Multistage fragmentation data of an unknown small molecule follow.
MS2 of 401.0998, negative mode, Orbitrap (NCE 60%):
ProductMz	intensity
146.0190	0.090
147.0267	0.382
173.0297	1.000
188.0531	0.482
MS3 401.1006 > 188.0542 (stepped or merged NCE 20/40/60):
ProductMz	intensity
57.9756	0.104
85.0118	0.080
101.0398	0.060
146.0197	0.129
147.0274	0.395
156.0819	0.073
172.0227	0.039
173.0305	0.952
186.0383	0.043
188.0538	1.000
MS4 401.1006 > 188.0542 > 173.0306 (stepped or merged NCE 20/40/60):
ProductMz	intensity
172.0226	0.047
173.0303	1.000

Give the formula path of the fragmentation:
C20H21N2O3S2- -(C9H11NO3S)-> C11H10NS- -(CH3)-> C10H7NS-
- In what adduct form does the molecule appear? [M-H]-
- Molecular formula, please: C20H22N2O3S2
- What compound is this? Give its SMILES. COc1ccc(S(=O)(=O)NCCc2sc(-c3ccccc3)nc2C)cc1C
